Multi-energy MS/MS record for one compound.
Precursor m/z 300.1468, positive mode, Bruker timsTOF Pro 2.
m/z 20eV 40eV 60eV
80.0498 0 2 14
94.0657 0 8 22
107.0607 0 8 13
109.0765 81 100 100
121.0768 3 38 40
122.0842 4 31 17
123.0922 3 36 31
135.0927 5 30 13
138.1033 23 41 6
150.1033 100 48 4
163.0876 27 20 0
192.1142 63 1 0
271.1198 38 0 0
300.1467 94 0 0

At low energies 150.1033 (C8H12N3+) dominates the spectrum; 109.0765 (C6H9N2+) does so at high energies.
How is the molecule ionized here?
[M+H]+
Fragment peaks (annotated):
271.1198 C14H15N4O2+, 163.0876 C9H11N2O+, 150.1033 C8H12N3+, 138.1033 C7H12N3+, 135.0927 C8H11N2+, 123.0922 C7H11N2+, 122.0842 C7H10N2+, 121.0768 C7H9N2+
Which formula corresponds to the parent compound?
C15H17N5O2
Compound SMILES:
Cc1c(C2CNCC2c2nc(-c3ccco3)no2)cnn1C
Structure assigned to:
rac-5-[(3R,4S)-4-(1,5-dimethyl-1H-pyrazol-4-yl)pyrrolidin-3-yl]-3-(furan-2-yl)-1,2,4-oxadiazole
